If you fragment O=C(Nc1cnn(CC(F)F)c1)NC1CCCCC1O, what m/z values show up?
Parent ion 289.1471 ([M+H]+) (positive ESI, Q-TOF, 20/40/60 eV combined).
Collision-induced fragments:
strong (>30%): 98.0975 [C6H12N+] 116.1080 [C6H14NO+] 271.1371 [C12H17F2N4O+] 289.1475 [C12H19F2N4O2+]
medium (5-30%): 79.0553 81.0711 [C6H9+] 174.0475 [C6H6F2N3O+] 191.0745 [C6H9F2N4O+]
CCS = 164.3
